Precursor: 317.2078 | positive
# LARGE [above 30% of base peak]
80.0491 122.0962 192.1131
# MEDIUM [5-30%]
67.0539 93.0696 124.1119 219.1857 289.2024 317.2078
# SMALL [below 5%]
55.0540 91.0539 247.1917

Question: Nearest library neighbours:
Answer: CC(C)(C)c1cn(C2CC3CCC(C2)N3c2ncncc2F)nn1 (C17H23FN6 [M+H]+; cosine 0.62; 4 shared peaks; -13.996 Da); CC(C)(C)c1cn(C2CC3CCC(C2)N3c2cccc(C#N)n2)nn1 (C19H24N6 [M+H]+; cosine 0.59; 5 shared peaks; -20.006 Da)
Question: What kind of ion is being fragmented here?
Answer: [M+H]+
Question: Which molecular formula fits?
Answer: C16H24N6O
Question: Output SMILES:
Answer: CC(C)(C)c1cn(C2CC3CCC(C2)N3Cc2nnco2)nn1
Question: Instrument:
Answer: Orbitrap ID-X
Question: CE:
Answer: stepped or merged NCE 20/30/60
